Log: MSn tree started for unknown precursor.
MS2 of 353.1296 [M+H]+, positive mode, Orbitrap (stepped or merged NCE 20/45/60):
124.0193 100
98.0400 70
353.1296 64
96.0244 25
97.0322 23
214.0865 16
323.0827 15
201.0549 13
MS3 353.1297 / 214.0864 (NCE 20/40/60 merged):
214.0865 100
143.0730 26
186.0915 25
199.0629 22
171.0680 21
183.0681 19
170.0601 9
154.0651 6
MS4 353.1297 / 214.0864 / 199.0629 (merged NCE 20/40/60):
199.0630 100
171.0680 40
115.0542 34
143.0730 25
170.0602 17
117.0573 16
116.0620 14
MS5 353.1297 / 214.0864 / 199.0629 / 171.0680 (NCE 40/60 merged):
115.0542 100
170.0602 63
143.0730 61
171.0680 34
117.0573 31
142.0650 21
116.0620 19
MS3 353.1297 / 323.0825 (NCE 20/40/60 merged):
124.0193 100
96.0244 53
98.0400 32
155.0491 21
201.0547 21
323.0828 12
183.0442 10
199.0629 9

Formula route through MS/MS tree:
C20H18FN2O3+, minus C7H6FNO gives C13H12NO2+, minus CH3 gives C12H9NO2+, minus CO gives C11H9NO+
C20H18FN2O3+, minus C2H6 gives C18H12FN2O3+
Q: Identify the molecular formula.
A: C20H17FN2O3
Q: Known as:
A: Synta66
Q: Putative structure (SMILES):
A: COc1ccc(OC)c(-c2ccc(NC(=O)c3ccncc3F)cc2)c1
